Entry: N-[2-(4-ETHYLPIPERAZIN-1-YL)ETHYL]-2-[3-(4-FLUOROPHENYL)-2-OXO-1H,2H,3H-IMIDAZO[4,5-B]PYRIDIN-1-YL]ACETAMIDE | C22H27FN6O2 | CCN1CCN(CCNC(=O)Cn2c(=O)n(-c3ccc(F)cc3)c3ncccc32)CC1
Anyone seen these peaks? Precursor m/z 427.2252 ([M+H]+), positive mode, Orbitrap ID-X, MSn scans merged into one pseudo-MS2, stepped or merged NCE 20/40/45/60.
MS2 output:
Mass & INTENSITY & ion \\
51.023 & 6 & C4H3+ \\
78.034 & 29 & C5H4N+ \\
84.081 & 5 & C5H10N+ \\
115.123 & 15 & C6H15N2+ \\
214.078 & 6 & C12H9FN3+ \\
242.072 & 100 & C13H9FN3O+ \\
313.110 & 37 & C16H14FN4O2+ \\
427.225 & 77 & C22H28FN6O2+ \\
